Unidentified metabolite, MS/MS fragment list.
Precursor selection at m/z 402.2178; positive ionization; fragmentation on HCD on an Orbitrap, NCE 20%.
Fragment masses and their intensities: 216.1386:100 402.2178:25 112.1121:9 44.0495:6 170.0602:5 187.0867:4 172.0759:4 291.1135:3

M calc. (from [M+H]+): 402.2178 - 1.0073 = 401.2105 Da
Accurate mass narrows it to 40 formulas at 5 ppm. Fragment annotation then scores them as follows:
C16H29FN7O2P +0.2 ppm, 96%
C25H27N3O2 +0.5 ppm, 100%
C22H28FN3O3 -2.4 ppm, 98%
C18H24FN9O +4.3 ppm, 98%
In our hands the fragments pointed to C25H27N3O2: +0.5 ppm, RDBE 14.
Which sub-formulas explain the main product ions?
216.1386 C14H18NO+, loss of C11H10N2O
187.0867 C11H11N2O+, loss of C14H17NO
172.0759 C11H10NO+, loss of C14H18N2O
170.0602 C11H8NO+, loss of C14H20N2O
112.1121 C7H14N+, loss of C18H14N2O2
44.0495 C2H6N+, loss of C23H22N2O2
These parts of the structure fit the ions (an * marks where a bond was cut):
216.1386 *C1CC2(CCN(C)CC2)Oc2ccccc21
187.0867 *NC(=O)c1cc2ccccc2nc1C
172.0759 *C(=O)c1cc2ccccc2nc1C
170.0602 *C(=O)c1cc2ccccc2nc1C
Identified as Cc1nc2ccccc2cc1C(=O)NC1CC2(CCN(C)CC2)Oc2ccccc21 (molecular formula C25H27N3O2).
